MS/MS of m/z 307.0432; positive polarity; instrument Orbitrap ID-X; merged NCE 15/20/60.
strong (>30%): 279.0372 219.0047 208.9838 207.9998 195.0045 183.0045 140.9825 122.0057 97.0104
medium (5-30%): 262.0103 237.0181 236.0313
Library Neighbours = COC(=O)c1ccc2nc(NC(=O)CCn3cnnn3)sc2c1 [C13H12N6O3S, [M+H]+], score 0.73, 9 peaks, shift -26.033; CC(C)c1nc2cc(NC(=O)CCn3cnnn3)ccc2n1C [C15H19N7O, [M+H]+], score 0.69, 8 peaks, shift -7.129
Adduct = [M+H]+
Formula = C11H10N6OS2
Smiles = O=C(CCn1cnnn1)Nc1nc(-c2cccs2)cs1
